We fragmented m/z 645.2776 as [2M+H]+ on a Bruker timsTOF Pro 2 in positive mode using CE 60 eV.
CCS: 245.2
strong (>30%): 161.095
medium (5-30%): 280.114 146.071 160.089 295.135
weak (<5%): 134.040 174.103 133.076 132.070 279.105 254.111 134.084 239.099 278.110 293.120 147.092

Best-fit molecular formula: C17H15FN6. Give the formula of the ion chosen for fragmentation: C34H31F2N12+. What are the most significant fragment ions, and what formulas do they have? 279.105 C16H12FN4+; 134.040 C8H5FN+; 133.076 C8H9N2+. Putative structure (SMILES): n1nnn(-c2cc(NCc3cc(C#N)ccc3F)ccc2C)c1C.
